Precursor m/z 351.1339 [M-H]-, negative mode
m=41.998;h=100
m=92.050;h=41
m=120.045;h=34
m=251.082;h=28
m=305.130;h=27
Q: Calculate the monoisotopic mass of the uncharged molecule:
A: 352.1423
Q: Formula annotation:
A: C20H20N2O4
Q: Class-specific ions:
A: 41.998 = cyanate
Q: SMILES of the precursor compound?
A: O=C(O)c1cccc(C(=O)Nc2cccc(C(=O)N3CCCCC3)c2)c1
Q: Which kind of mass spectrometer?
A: Orbitrap ID-X
Q: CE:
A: 60% (normalized)
